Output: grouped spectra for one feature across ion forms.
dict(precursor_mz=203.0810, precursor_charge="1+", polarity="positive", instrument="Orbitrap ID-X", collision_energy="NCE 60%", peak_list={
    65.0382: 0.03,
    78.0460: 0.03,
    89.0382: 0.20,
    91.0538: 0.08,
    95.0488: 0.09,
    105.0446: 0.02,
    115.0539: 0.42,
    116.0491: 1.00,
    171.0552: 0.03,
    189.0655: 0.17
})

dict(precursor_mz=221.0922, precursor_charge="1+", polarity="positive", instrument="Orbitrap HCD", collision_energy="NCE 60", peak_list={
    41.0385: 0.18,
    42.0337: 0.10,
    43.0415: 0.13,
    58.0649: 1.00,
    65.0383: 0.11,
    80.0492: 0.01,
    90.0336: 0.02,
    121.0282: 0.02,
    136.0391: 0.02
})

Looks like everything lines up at 220.0843 from 203.0810 as [M+H-H2O]+; 220.0849 from 221.0922 as [M+H]+ neutral.
Q: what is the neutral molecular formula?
C11H12N2O3
Fragment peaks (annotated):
from the [M+H-H2O]+ precursor, 189.0655 C10H9N2O2+; 95.0488 C6H7O+; 89.0382 C7H5+
Suggested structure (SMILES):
O=C(Nc1cccc(C(=O)O)c1)NC1CC1
